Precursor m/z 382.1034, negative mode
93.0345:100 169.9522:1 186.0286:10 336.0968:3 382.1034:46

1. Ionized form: [M+HCOO]-
2. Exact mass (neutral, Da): 337.1038
3. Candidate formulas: C16H14F3N3O2 (+4.1 ppm), C13H18F3N3O2S (-5.9 ppm), C8H18F3N5O4S (+6.0 ppm), C12H21FN3O3PS (+7.9 ppm), C13H15N5O6 (+8.8 ppm); 70 CHNOPSFCl formulas within 10 ppm
4. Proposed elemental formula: C16H14F3N3O2
5. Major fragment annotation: 336.0968 C16H13F3N3O2-; 186.0286 C7H3F3N3-; 93.0345 C6H5O-
6. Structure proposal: OC(COc1ccccc1)Cn1nc(C(F)(F)F)c2cnccc21
7. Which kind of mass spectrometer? Bruker timsTOF Pro 2
8. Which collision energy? stepped 20/40/60 eV
9. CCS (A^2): 181.7
